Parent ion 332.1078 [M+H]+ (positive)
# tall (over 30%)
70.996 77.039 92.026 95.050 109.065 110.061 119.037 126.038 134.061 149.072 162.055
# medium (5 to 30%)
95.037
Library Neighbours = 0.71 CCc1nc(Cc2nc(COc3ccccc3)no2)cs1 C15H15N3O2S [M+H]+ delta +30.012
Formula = C16H17N3O3S
Precursor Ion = C16H18N3O3S+
Smiles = CCc1nc(Cc2nc(COc3ccc(OC)cc3)no2)cs1
Instrument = Bruker timsTOF Pro 2
Collision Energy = 60 eV
Ccs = 171.9
